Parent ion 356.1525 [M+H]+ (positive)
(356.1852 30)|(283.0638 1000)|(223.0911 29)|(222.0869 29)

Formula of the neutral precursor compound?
C20H22ClN3O
Which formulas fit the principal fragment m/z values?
283.0638 C16H12ClN2O+
Degree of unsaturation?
11
Which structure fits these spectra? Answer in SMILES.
CC(C)(C)NCc1ccc(Nc2ccnc3cc(Cl)ccc23)cc1O
What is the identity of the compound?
N-tert-butyl isoquine
Which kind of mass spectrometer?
Orbitrap ID-X
CE:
20% (normalized)
